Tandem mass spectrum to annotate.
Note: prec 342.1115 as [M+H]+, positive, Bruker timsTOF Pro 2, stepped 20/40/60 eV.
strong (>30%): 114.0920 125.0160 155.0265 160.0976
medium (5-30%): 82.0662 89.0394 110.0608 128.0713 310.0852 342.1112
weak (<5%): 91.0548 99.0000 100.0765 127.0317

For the [M+H]+ case the neutral comes to 342.1115 - 1.0073 = 341.1042 Da.
Accurate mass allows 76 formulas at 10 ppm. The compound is C16H20ClNO5 (+3.6 ppm, 7 rings plus double bonds).
The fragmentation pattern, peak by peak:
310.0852 C15H17ClNO4+, loss of methanol (CH4O)
160.0976 C7H14NO3+, loss of C9H7ClO2
155.0265 C8H8ClO+, loss of C8H13NO4
128.0713 C6H10NO2+, loss of C10H11ClO3
125.0160 C7H6Cl+, loss of C9H15NO5; chlorobenzyl
114.0920 C6H12NO+, loss of C10H9ClO4
82.0662 C5H8N+, loss of C11H13ClO5
Pretty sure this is 1-[2-(2-chloro-6-methoxyphenyl)acetyl]-2-(methoxymethyl)pyrrolidine-2-carboxylic acid, C16H20ClNO5, SMILES COCC1(C(=O)O)CCCN1C(=O)Cc1c(Cl)cccc1OC.
